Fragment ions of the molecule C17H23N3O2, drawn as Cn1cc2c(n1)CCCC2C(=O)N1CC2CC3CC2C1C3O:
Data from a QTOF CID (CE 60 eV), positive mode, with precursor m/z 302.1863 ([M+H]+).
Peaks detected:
    135.0925,999 [C8H11N2+]
    94.0658,208 [C6H8N+]
    108.0763,157
    121.0769,97 [C7H9N2+]
    120.0691,78 [C7H8N2+]
    77.0390,62 [C6H5+]
    107.0611,54 [C6H7N2+]
    93.0453,51 [C5H5N2+]
    93.0576,50 [C6H7N+]
    119.0615,50 [C7H7N2+]
    80.0500,44 [C5H6N+]
    91.0552,39 [C7H7+]
    133.0771,30 [C8H9N2+]
    118.0658,28 [C8H8N+]
    106.0658,28 [C7H8N+]
    93.0705,20 [C7H9+]
